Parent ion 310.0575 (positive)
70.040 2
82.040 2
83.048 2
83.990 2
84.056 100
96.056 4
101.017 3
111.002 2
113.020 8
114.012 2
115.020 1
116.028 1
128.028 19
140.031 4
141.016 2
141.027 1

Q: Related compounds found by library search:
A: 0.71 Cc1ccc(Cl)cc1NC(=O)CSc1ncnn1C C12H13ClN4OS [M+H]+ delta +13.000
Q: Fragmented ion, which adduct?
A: [M+H]+
Q: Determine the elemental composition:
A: C12H9F2N5OS
Q: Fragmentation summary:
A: 128.028 C4H6N3S+; 113.020 C6H3F2+; 84.056 C3H6N3+
Q: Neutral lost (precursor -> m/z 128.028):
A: C8H4F2N2O
Q: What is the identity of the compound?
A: 3-(3,4-difluorophenyl)-5-{[(1-methyl-1H-1,2,4-triazol-5-yl)sulfanyl]methyl}-1,2,4-oxadiazole
Q: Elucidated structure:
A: Cn1ncnc1SCc1nc(-c2ccc(F)c(F)c2)no1
Q: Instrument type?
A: Bruker timsTOF Pro 2
Q: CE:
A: 60 eV
Q: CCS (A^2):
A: 165.5
